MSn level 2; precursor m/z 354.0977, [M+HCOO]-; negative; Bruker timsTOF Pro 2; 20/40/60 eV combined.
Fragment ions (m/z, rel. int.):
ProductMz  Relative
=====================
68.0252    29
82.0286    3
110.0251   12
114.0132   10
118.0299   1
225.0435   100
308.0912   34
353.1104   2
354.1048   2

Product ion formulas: 308.0912 C13H15ClN5O2-; 225.0435 C10H10ClN2O2-; 68.0252 C2H2N3-
What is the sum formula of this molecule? C13H16ClN5O2
RDBE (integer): 8
Compound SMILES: c1c(Cl)cc(C(=O)N2CCC(O)(Cn3ccnn3)C2)n1C
What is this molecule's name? 1-(4-chloro-1-methyl-1H-pyrrole-2-carbonyl)-3-[(1H-1,2,3-triazol-1-yl)methyl]pyrrolidin-3-ol
